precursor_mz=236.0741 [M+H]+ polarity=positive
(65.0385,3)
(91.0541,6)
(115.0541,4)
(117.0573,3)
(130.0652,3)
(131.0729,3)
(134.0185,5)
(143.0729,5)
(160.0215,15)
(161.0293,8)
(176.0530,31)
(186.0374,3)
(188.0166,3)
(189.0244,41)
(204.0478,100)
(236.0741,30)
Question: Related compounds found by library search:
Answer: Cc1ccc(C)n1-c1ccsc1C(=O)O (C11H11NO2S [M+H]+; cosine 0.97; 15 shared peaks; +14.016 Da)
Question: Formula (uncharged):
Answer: C12H13NO2S
Question: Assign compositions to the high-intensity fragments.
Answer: 204.0478 C11H10NOS+; 189.0244 C10H7NOS+; 188.0166 C10H6NOS+; 186.0374 C11H8NS+; 176.0530 C10H10NS+; 161.0293 C9H7NS+; 160.0215 C9H6NS+; 65.0385 C5H5+
Question: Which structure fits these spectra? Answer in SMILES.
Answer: c1(-n2c(C)ccc2C)ccsc1C(=O)OC
Question: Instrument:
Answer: Orbitrap ID-X
Question: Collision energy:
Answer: NCE 20/30/60 merged
